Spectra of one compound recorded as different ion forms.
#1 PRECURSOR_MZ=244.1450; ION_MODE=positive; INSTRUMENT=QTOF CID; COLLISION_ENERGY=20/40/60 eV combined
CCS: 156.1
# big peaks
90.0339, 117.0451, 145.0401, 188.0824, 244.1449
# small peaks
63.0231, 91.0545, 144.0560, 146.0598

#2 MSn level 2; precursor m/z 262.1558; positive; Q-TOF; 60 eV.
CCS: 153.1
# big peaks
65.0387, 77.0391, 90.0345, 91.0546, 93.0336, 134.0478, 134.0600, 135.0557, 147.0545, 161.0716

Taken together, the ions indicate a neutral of 261.1483 from 244.1450 as [M+H-H2O]+; 261.1485 from 262.1558 as [M+H]+.
Molecular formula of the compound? C14H19N3O2. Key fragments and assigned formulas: from the [M+H]+ precursor, 161.0716 C9H9N2O+; 147.0545 C8H7N2O+; 135.0557 C7H7N2O+; 90.0345 C6H4N+; 65.0387 C5H5+. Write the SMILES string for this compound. O1CCN(c2nc3ccccc3o2)CC1CN(C)C.
